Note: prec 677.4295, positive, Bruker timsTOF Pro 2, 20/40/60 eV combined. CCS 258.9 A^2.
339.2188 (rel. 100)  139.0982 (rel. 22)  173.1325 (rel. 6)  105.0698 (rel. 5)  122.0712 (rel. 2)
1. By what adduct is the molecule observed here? [2M+H]+
2. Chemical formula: C20H26N4O
3. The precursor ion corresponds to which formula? C40H53N8O2+
4. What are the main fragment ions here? 339.2188 C20H27N4O+, 173.1325 C13H17+, 139.0982 C6H11N4+, 105.0698 C8H9+
5. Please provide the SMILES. Cc1ccccc1C1(C(=O)NCc2nnc3n2CCC3)CCCCC1
